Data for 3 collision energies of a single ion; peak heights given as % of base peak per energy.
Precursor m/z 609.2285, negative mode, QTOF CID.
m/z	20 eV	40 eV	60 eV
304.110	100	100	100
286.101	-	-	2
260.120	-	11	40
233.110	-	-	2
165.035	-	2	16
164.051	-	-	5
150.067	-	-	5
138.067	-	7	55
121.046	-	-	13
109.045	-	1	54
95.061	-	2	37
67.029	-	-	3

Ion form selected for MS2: [2M-H]-. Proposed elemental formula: C15H16FN3O3. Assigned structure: CCn1cc(C(=O)NC(Cc2ccc(F)cc2)C(=O)O)cn1. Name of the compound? 2-[(1-ethyl-1H-pyrazol-4-yl)formamido]-3-(4-fluorophenyl)propanoic acid.
